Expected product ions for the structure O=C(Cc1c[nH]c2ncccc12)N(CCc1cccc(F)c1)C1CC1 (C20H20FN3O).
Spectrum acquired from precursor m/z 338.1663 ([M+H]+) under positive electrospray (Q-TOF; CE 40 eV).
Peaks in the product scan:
BEGIN PEAKS
1) 103.0545|0.04
2) 104.0516|0.03
3) 123.0612|0.10
4) 131.0612|1.00
5) 132.0687|0.45
6) 145.0767|0.04
7) 159.0560|0.56
8) 180.1190|0.04
9) 188.0822|0.04
10) 216.1129|0.04
11) 338.1661|0.29
END PEAKS
